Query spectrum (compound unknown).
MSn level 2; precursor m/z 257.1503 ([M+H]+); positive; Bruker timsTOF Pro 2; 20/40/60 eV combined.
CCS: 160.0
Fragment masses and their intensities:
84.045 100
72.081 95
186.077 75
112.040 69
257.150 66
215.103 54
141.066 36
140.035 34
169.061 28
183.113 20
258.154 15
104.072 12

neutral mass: 256.1423
precursor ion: C12H21N2O4+
fragments: 215.103 C9H15N2O4+; 186.077 C8H12NO4+; 169.061 C7H9N2O3+; 141.066 C6H9N2O2+; 140.035 C6H6NO3+; 112.040 C5H6NO2+; 84.045 C4H6NO+; 72.081 C4H10N+
formula: C12H20N2O4
smiles: CCOC(=O)CNC(=O)C1CC(=O)N(C(C)C)C1
